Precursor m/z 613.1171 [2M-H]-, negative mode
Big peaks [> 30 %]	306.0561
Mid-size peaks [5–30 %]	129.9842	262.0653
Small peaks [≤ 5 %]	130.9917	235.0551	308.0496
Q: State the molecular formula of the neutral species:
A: C13H13N3O4S
Q: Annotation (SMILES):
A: O=S(=O)(c1cn[nH]c1)N1CC(CC(=O)O)c2ccccc21
Q: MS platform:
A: Bruker timsTOF Pro 2
Q: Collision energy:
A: 40 eV
Q: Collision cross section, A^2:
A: 218.2
